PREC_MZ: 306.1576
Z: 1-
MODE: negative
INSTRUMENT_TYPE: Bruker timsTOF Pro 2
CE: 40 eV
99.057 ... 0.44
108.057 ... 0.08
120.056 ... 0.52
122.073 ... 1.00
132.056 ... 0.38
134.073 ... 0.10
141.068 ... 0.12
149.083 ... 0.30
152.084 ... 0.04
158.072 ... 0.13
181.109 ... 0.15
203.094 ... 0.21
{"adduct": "[M-H]-", "formula": "C14H21N5O3", "smiles": "COC1CC(c2nc(C)n[nH]2)N(C(=O)C2CN(C(C)=O)C2)C1"}
